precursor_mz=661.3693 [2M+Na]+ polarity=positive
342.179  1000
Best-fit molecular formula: C17H25N3O3
Ion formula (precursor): C34H50N6NaO6+
Which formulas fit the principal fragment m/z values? 342.179 C17H25N3NaO3+
Which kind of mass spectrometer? Bruker timsTOF Pro 2
Which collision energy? 20 eV
CCS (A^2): 267.6
